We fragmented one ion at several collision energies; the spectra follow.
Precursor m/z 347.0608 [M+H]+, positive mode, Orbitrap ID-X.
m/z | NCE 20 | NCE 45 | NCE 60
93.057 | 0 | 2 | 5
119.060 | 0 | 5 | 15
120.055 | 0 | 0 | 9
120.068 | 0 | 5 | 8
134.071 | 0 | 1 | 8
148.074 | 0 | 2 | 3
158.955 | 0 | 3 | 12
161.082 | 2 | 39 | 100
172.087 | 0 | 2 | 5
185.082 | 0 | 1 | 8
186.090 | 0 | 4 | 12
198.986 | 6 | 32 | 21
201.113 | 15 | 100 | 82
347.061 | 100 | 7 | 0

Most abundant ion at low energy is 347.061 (C14H16BrN6+); at high energy it is 161.082 (C8H9N4+).
1. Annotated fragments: 201.113 C11H13N4+; 198.986 C7H8BrN2+; 186.090 C10H10N4+; 161.082 C8H9N4+; 158.955 C4H4BrN2+; 119.060 C7H7N2+
2. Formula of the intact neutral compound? C14H15BrN6
3. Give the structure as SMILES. Cn1c(N2CC(Cn3cc(Br)cn3)C2)nc2cccnc21
